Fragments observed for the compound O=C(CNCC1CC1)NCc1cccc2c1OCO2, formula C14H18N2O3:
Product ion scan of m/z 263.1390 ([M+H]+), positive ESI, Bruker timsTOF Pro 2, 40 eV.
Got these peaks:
over 30%: 135.044
5 to 30%: 77.039 / 79.054 / 84.081 / 105.034
up to 5%: 91.055
Collision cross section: 168.0
